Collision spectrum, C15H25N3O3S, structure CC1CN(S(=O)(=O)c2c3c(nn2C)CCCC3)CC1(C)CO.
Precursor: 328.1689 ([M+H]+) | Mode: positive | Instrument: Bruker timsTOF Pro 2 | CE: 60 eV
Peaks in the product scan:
BIG PEAKS (above 30% of base peak): [94.065 [C6H8N+] 95.061 [C5H7N2+] 107.061 [C6H7N2+] 108.069 [C6H8N2+] 121.077 [C7H9N2+] 135.092 [C8H11N2+]]
MID-SIZE PEAKS (5-30%): [77.039 [C6H5+] 80.050 [C5H6N+] 81.058 [C5H7N+] 93.045 [C5H5N2+] 108.081 [C7H10N+] 137.108 [C8H13N2+]]
